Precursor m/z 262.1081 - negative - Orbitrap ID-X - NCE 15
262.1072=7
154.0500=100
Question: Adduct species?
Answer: [M-H]-
Question: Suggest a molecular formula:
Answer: C14H17NO4
Question: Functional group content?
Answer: carboxylic acid; carbamate; benzene ring; piperidine
Question: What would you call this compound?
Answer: (S)-1-N-Cbz-Pipecolinic acid
Question: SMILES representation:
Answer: O=C(O)C1CCCCN1C(=O)OCc1ccccc1
